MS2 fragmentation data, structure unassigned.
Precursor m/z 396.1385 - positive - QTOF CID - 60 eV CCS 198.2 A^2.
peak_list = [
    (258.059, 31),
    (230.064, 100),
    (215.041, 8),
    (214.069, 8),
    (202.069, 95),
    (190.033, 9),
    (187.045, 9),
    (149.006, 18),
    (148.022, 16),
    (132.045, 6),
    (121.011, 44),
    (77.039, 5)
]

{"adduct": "[M+H]+", "formula": "C21H21N3O3S", "smiles": "c1cccc(C(=O)NC(C)(CC)c2nc(-c3ccc(O)c(C(N)=O)c3)cs2)c1"}
